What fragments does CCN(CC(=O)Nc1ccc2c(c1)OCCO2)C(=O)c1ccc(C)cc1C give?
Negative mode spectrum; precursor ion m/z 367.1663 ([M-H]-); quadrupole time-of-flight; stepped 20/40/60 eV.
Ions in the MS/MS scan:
peak,peak_mz,rel. int.,Annotation
1,94.031,7,C5H4NO-
2,121.017,28,C6H3NO2-
3,122.027,7,
4,149.012,49,
5,190.123,11,C12H16NO-
6,216.102,10,C13H14NO2-
7,322.136,2,
8,339.135,22,C19H19N2O4-
9,367.166,100,C21H23N2O4-
CCS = 207.6
